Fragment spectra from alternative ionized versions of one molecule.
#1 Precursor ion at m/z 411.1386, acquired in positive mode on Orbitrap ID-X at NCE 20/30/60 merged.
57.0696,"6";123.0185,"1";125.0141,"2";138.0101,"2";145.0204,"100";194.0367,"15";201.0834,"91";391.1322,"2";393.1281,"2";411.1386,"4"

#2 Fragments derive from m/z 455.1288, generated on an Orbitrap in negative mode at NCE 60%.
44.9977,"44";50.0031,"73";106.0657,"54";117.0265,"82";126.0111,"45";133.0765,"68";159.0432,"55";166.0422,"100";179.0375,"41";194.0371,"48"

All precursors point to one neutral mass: 410.1313 from 411.1386 as [M+H]+; 410.1306 from 455.1288 as [M+HCOO]-.
FORMULA: C19H21ClF2N4O2
FRAGMENTS: from the [M+H]+ precursor, 201.0834 C9H11F2N2O+, 194.0367 C10H9ClNO+, 145.0204 C5H3F2N2O+, 57.0696 C4H9+
SMILES: CC(C)Cn1ncc(C(=O)NC2CCN(c3ccc(Cl)cc3)C2=O)c1C(F)F
NAME: N-[1-(4-chlorophenyl)-2-oxopyrrolidin-3-yl]-5-(difluoromethyl)-1-(2-methylpropyl)-1H-pyrazole-4-carboxamide
